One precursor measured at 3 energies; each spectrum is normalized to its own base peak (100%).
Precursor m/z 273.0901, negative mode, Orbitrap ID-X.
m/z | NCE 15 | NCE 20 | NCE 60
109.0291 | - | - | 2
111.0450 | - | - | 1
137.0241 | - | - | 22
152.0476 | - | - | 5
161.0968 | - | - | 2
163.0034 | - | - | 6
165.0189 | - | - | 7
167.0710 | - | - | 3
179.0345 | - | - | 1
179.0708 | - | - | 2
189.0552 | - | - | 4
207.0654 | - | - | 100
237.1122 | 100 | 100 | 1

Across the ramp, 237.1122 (C13H17O4-) is the base peak at the low end and 207.0654 (C11H11O4-) at the high end.
Adduct: [M+Cl]-. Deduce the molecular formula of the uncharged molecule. C13H18O4. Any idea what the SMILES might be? CCCC(=O)c1c(OC)cc(O)c(CC)c1O. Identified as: Deoxyphomalone. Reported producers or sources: Leptosphaeria etheridgei.
